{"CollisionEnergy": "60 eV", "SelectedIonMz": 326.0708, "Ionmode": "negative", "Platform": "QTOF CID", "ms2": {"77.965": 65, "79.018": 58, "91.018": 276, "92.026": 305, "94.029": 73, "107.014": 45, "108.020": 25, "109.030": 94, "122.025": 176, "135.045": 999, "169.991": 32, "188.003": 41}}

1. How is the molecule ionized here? [M-H]-
2. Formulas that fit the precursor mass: C10H19ClF4NO2P (+0.8 ppm), C14H17NO6S (+1.3 ppm), C7H14F5N5O2S (-2.3 ppm), C8H15F5N3O3P (+2.9 ppm), C15H10FN5O3 (+4.0 ppm); 72 CHNOPSFCl formulas within 10 ppm
3. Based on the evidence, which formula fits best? C14H17NO6S
4. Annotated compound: (2S)-3-cyclopropyl-2-(2,3-dihydro-1,4-benzodioxine-5-sulfonamido)propanoic acid
5. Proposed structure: O=C(O)C(CC1CC1)NS(=O)(=O)c1cccc2c1OCCO2
